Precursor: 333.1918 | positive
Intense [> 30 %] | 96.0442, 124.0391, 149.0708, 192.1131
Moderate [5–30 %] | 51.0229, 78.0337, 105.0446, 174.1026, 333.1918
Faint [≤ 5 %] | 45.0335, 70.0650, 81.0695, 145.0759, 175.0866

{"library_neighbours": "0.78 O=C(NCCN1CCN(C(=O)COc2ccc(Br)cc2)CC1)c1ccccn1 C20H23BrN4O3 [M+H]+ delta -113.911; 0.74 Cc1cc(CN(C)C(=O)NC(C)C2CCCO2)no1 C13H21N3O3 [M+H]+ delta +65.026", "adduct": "[M+H]+", "formula": "C17H24N4O3", "smiles": "O=C(NC1CCC(O)CC1)N1CCN(C(=O)c2ccccn2)CC1", "instrument": "Orbitrap ID-X, MSn scans merged into one pseudo-MS2", "collision_energy": "NCE 15/20/40/60 merged"}
